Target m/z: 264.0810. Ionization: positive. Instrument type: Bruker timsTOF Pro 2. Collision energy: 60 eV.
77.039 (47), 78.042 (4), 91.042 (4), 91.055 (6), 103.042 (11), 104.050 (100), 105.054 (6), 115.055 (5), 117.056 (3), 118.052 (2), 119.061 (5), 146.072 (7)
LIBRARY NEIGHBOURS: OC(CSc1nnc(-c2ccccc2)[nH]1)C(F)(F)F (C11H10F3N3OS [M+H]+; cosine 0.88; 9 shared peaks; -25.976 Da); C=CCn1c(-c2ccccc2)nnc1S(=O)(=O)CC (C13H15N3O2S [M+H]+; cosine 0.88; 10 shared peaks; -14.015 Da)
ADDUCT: [M+H]+
FORMULA: C12H13N3O2S
DIAGNOSTIC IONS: 77.039 = phenyl
GROUPS: sulfone, benzene ring
SMILES: C=CCn1c(-c2ccccc2)nnc1S(C)(=O)=O
